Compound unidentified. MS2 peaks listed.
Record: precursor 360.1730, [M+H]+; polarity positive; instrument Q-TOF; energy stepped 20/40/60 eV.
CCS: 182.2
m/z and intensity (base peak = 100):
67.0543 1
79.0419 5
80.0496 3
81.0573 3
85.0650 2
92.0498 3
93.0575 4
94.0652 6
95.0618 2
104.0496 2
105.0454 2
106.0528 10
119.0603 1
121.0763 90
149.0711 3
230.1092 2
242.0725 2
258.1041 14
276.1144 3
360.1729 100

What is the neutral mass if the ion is [M+H]+? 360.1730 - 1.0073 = 359.1657 Da.
Taking C19H22FN3O3 from the 66 candidates at 10 ppm (+3.4 ppm error, RDBE 10).
Candidate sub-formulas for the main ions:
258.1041 C14H13FN3O+, loss of C5H10O2
149.0711 C8H9N2O+, loss of C11H14FNO2
121.0763 C7H9N2+, loss of C12H14FNO3
106.0528 C6H6N2+, loss of C13H17FNO3
92.0498 C6H6N+, loss of C13H17FN2O3
80.0496 C5H6N+, loss of C14H17FN2O3
79.0419 C5H5N+, loss of C14H18FN2O3
Record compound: 4-(dimethylamino)-N-{5-fluoro-2-[(oxolan-2-yl)methoxy]phenyl}pyridine-2-carboxamide [C19H22FN3O3] CN(C)c1ccnc(C(=O)Nc2cc(F)ccc2OCC2CCCO2)c1
